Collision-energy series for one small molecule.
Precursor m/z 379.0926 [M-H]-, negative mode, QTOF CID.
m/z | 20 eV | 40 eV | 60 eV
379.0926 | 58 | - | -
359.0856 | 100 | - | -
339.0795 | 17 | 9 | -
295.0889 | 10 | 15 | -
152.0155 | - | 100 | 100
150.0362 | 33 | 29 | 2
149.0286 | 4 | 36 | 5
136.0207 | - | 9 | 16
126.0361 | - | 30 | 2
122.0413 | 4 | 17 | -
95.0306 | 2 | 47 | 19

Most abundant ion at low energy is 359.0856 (C18H13F2N2O4-); at high energy it is 152.0155 (C7H3FNO2-).
Q: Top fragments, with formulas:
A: 359.0856 C18H13F2N2O4-, 339.0795 C18H12FN2O4-, 295.0889 C17H12FN2O2-, 152.0155 C7H3FNO2-, 150.0362 C8H5FNO-, 149.0286 C8H4FNO-, 136.0207 C7H3FNO-, 126.0361 C6H5FNO-
Q: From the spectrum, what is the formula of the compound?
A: C18H15F3N2O4
Q: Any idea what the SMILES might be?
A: O=C(Nc1ccc(F)cc1OCC(F)F)c1cccc(N2CCOC2=O)c1
